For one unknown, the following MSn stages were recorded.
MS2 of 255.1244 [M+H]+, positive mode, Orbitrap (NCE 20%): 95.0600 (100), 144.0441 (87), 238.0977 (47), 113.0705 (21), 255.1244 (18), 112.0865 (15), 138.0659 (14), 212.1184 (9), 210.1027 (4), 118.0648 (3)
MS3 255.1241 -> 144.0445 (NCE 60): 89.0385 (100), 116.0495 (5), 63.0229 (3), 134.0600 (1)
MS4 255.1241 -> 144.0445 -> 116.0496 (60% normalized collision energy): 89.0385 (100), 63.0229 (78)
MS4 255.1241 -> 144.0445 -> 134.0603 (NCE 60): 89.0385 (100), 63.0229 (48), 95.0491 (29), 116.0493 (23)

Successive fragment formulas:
C14H15N4O+ -(C5H9N3)-> C9H6NO+ -(CO)-> C8H6N+
{"formula": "C14H14N4O", "smiles": "c12ccccc1[nH]c(C(=O)NCc1cc(C)[nH]n1)c2"}
